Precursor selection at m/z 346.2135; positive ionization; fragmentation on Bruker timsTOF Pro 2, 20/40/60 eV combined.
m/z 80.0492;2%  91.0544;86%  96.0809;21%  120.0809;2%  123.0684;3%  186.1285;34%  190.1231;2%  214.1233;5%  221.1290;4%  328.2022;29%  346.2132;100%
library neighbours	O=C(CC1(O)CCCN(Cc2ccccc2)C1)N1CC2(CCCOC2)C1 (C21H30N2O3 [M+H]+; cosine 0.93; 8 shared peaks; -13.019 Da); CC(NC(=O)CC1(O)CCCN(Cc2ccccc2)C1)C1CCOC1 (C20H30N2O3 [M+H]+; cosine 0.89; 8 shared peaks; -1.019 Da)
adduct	[M+H]+
formula	C19H27N3O3
fragments	328.2022 C19H26N3O2+, 186.1285 C13H16N+, 91.0544 C7H7+
rdbe	8
smiles	O=C1CCN(C(=O)CC2(O)CCCN(Cc3ccccc3)C2)CCN1
